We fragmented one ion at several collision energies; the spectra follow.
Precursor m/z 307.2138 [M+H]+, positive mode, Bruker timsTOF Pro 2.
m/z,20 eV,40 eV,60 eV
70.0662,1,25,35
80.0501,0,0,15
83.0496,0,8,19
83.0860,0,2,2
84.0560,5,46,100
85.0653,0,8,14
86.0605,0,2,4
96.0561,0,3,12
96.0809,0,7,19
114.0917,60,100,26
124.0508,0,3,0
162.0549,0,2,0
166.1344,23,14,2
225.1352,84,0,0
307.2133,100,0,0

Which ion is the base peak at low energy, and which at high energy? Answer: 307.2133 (C16H27N4O2+) and 84.0560 (C3H6N3+), respectively.
{"fragments": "225.1352 C10H17N4O2+; 166.1344 C9H16N3+; 114.0917 C6H12NO+; 96.0809 C6H10N+; 96.0561 C4H6N3+; 85.0653 C5H9O+; 84.0560 C3H6N3+; 83.0496 C5H7O+", "formula": "C16H26N4O2", "smiles": "C1CCCCC1n1nccc1NC(=O)CNCC1CCCO1"}
